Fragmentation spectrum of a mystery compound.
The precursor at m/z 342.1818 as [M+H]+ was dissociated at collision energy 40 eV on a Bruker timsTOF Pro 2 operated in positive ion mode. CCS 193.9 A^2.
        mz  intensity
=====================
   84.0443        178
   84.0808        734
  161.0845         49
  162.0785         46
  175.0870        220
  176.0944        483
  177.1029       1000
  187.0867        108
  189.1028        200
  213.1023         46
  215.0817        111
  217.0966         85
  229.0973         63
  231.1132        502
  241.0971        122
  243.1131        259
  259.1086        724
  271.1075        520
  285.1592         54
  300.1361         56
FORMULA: C19H23N3O3
SMILES: c1(NC(=O)C2CC(=O)N(CC3CC3)C2)ccc2c(c1)CCC(=O)N2C
